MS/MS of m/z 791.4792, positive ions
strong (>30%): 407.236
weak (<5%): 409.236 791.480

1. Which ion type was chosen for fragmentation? [2M+Na]+
2. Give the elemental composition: C20H36N2O3S
3. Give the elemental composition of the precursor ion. C40H72N4NaO6S2+
4. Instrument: Bruker timsTOF Pro 2
5. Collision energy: 20/40/60 eV combined
6. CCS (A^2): 285.1
